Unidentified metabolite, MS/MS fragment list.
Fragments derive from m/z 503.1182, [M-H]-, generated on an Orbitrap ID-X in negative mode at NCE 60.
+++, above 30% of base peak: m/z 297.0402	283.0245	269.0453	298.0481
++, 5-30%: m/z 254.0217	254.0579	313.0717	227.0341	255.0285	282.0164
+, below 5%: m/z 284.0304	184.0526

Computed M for [M-H]-: 503.1182 + 1.0073 = 504.1255
Formula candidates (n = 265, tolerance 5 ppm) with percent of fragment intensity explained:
C21H16N10O6 +0.1 ppm, 100%
C25H25FO8S +0.1 ppm, 100%
C23H19F3N4O6 -0.4 ppm, 100%
C23H27F3O5S2 +0.5 ppm, 100%
C24H24O12 -2.6 ppm, 99%
Parsimony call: C24H24O12 (-2.6 ppm, RDBE 13) beats C21H16N10O6, which covers the fragments equally but needs more heteroatom kinds.
Interpretation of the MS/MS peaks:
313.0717 C17H13O6-, loss of C7H10O6
298.0481 C16H10O6-, loss of C8H13O6
297.0402 C16H9O6-, loss of C8H14O6
269.0453 C15H9O5-, loss of C9H14O7
254.0579 C15H10O4-, loss of C9H13O8
These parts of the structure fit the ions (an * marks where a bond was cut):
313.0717 *Oc1cc2oc(-c3ccc(OC)cc3)cc(=O)c2c(O)c1OC
Assigned: Comanthosid A / C24H24O12 / COC(=O)C1OC(Oc2cc3oc(-c4ccc(OC)cc4)cc(=O)c3c(O)c2OC)C(O)C(O)C1O
NPClassifier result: Shikimates and Phenylpropanoids; Flavonoids; Flavones
Name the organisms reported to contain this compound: Comanthosphace japonica
